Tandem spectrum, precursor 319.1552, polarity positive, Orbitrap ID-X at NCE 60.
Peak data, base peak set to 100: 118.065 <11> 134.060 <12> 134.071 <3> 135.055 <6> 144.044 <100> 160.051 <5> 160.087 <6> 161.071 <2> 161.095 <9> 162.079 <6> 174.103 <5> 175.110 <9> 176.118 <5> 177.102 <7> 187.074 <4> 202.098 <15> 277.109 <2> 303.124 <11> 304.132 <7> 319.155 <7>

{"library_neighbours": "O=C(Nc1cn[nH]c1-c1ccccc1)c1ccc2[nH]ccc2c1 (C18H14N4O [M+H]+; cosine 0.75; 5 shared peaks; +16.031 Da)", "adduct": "[M+H]+", "candidate_formulas": "C15H23FO6 (+0.2 ppm), C19H18N4O (-0.4 ppm), C11H20ClFN8 (-1.3 ppm), C10H24ClFN4O4 (+2.9 ppm), C8H21ClF2N8O (-4.9 ppm); 21 CHNOPSFCl formulas within 5 ppm", "formula": "C19H18N4O", "precursor_ion": "C19H19N4O+", "fragments": "303.124 C18H15N4O+, 202.098 C11H12N3O+, 144.044 C9H6NO+", "smiles": "CC(C)c1nc2ccc(NC(=O)c3cccc4[nH]ccc34)cc2[nH]1", "name": "EiM08-38465"}
